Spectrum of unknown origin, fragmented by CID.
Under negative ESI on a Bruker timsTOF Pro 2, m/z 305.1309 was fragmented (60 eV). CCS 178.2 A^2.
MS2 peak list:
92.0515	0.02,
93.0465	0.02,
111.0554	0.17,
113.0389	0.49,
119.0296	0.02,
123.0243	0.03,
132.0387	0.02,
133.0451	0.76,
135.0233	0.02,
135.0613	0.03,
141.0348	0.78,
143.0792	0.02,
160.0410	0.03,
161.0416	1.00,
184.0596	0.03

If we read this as [M-H]-, the neutral should be 305.1309 + 1.0073 = 306.1382 Da.
Mass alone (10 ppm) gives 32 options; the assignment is C16H19FN2O3, error +0.7 ppm, RDBE 8.
MS2 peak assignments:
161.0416 C10H6FO-, loss of C6H12N2O2
141.0348 C10H5O-, loss of C6H13FN2O2
135.0613 C9H8F-, loss of C7H10N2O3
133.0451 C9H6F-, loss of C7H12N2O3
113.0389 C9H5-, loss of C7H13FN2O3
111.0554 C5H7N2O-, loss of C11H11FO2
Cleaved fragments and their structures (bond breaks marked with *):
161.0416 *C(=O)CC=Cc1ccc(F)cc1
141.0348 *C(=O)CC=Cc1ccc(*)cc1
135.0613 *CC=Cc1ccc(F)cc1
133.0451 *CC=Cc1ccc(F)cc1
The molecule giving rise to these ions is COC1CC(C(N)=O)N(C(=O)CC=Cc2ccc(F)cc2)C1 (C16H19FN2O3).
